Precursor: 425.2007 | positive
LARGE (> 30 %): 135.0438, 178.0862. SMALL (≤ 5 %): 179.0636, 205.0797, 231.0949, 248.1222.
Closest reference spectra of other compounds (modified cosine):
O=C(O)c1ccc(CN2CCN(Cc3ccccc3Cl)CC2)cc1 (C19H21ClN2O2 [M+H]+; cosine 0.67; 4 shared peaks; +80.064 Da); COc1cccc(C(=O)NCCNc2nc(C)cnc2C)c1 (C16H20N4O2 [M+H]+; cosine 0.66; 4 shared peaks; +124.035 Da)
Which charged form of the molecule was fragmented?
[M+H]+
Candidate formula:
C23H28N4O2S
Annotation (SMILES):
c1cc2sc(N3CCN(CCNC(=O)c4ccc(OC)cc4)CC3)nc2c(C)c1C
MS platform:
Orbitrap ID-X
Which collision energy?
NCE 45%
